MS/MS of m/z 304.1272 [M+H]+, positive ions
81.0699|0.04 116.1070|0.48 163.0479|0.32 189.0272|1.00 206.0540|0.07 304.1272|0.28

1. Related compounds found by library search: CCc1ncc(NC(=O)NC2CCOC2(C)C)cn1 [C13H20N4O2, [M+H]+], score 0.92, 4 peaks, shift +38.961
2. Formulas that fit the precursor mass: C9H22ClN3O6 (+0.7 ppm), C13H16F3N3O2 (+1.5 ppm), C11H13N9O2 (+2.3 ppm), C11H21N5OS2 (+3.9 ppm), C8H17ClF3N7 (+4.3 ppm); 16 CHNOPSFCl formulas within 5 ppm
3. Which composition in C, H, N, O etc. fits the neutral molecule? C13H16F3N3O2
4. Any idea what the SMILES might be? O=C(Nc1ccc(C(F)(F)F)nc1)NC1(CO)CCCC1
5. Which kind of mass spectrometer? Orbitrap ID-X
6. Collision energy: 20% (normalized)
